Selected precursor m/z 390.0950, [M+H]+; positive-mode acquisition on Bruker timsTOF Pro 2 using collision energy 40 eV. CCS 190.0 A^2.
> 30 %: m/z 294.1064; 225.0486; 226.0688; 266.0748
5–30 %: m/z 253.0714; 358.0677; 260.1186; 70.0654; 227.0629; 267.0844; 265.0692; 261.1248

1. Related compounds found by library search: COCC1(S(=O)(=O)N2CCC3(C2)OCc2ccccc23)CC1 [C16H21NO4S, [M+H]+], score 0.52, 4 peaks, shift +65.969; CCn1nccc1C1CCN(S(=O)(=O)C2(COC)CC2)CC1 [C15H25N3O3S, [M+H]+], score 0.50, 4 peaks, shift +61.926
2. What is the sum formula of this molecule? C18H19N3O3S2
3. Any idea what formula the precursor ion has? C18H20N3O3S2+
4. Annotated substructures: sulfone; methoxy; benzene ring; thiophene; pyrimidine
5. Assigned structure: COCc1nc(N2CCS(=O)(=O)CC2)c2c(-c3ccccc3)csc2n1
